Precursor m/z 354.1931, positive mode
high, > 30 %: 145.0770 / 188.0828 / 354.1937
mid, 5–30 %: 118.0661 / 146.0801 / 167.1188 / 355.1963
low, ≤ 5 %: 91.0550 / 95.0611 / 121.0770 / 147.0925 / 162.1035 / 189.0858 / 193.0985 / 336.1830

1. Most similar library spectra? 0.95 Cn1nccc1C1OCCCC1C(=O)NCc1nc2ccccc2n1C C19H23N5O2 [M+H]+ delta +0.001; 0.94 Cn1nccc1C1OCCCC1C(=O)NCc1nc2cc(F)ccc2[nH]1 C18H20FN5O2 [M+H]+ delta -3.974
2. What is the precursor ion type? [M+H]+
3. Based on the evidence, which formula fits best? C19H23N5O2
4. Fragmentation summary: 336.1830 C19H22N5O+; 193.0985 C10H13N2O2+; 188.0828 C10H10N3O+; 167.1188 C9H15N2O+; 162.1035 C9H12N3+; 145.0770 C9H9N2+; 118.0661 C8H8N+; 95.0611 C5H7N2+
5. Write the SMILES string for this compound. Cc1ccc2[nH]c(CNC(=O)C3CCCOC3c3ccnn3C)nc2c1
6. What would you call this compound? (2R,3R)-N-[(5-methyl-1H-1,3-benzodiazol-2-yl)methyl]-2-(1-methyl-1H-pyrazol-5-yl)oxane-3-carboxamide
7. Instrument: Bruker timsTOF Pro 2
8. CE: stepped 20/40/60 eV
9. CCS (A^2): 181.9
